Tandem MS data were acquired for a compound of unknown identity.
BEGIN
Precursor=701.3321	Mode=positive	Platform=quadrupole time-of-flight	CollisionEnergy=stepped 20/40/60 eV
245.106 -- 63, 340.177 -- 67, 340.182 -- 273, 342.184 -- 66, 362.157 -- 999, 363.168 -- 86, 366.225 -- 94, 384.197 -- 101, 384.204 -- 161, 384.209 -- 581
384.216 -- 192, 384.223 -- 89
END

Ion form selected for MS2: [2M+Na]+. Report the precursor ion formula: C36H42N10NaO4+. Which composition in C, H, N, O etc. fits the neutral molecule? C18H21N5O2. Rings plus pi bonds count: 11. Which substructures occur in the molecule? amide, benzene ring, indole, morpholine. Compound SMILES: CCn1cnnc1C1CN(C(=O)c2c(C)[nH]c3ccccc23)CCO1.
